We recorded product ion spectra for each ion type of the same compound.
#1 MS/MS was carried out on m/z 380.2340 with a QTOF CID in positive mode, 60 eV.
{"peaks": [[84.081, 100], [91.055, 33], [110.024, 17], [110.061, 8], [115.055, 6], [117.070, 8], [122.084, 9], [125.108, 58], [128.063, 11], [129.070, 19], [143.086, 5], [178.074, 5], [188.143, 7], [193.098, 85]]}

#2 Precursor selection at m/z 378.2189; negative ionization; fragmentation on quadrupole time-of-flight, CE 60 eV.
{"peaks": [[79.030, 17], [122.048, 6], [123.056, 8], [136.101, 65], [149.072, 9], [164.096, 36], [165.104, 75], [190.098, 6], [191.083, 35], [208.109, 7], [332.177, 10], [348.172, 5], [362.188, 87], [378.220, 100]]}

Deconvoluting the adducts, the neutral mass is 379.2267 from 380.2340 as [M+H]+, 379.2262 from 378.2189 as [M-H]-.
FORMULA: C23H29N3O2
FRAGMENTS: from the [M+H]+ precursor, 193.098 C10H13N2O2+; 129.070 C10H9+; 125.108 C7H13N2+; 91.055 C7H7+; 84.081 C5H10N+
SMILES: Cc1nc(C(C)(C)C)[nH]c(=O)c1C(=O)N1C2CCC1CC(c1ccccc1)C2
NAME: 2-tert-butyl-6-methyl-5-[(1R,3R,5S)-3-phenyl-8-azabicyclo[3.2.1]octane-8-carbonyl]-3,4-dihydropyrimidin-4-one
